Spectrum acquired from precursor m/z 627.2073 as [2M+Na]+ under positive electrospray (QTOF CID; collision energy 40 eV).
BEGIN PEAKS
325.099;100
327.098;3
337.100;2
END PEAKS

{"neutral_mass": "302.1089", "formula": "C16H18N2O2S"}
